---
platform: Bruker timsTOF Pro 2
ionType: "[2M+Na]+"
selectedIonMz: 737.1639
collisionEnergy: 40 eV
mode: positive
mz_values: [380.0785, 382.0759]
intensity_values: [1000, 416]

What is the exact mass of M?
357.0880
Top-ranked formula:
C18H16ClN3O3
